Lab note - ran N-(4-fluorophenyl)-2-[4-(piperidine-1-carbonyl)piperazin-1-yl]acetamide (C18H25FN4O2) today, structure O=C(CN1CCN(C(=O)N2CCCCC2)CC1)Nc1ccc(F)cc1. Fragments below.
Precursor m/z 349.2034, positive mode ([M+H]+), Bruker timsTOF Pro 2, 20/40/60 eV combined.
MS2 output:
Intense (>30%): 99.0916	112.0757	349.2034. Moderate (5-30%): 69.0697	70.0677	125.0711	138.0713	210.1604	220.1247	236.1192	264.1143. Faint (<5%): 84.0807.
